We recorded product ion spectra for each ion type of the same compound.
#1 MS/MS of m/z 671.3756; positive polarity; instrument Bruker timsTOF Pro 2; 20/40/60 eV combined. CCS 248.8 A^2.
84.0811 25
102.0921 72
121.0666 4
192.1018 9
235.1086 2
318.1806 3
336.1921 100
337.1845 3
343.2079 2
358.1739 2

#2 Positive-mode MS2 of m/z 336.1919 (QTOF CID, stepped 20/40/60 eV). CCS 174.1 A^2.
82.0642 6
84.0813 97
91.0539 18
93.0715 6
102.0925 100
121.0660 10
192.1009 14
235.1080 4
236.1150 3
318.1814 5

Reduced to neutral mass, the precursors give 335.1842 from 671.3756 as [2M+H]+, 335.1846 from 336.1919 as [M+H]+.
FORMULA: C17H25N3O4
FRAGMENTS: from the [2M+H]+ precursor, 336.1921 C17H26N3O4+, 192.1018 C11H14NO2+, 121.0666 C8H9O+, 102.0921 C5H12NO+, 84.0811 C5H10N+
SMILES: CN(C)C(=O)COc1cccc(CNC(=O)N2CCC(C)(O)C2)c1
